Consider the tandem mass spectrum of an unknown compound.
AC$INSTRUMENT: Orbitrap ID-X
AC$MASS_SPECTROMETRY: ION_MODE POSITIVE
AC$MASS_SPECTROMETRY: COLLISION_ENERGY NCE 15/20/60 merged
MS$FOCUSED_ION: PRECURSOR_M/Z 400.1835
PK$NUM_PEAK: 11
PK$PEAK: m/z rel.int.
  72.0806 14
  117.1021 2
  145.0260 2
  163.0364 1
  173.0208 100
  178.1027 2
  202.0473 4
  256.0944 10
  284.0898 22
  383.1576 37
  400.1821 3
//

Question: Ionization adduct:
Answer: [M+H]+
Question: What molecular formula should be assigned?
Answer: C19H24F3N3O3
Question: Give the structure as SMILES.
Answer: CC(C)N(CC(N)=O)C(=O)C1CCN(C(=O)c2ccc(C(F)(F)F)cc2)CC1
